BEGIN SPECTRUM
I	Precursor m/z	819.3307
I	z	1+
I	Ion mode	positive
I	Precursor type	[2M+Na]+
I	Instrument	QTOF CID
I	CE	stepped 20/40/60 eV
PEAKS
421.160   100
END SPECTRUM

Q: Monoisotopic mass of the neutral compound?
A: 398.1703
Q: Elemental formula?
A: C19H22N6O4
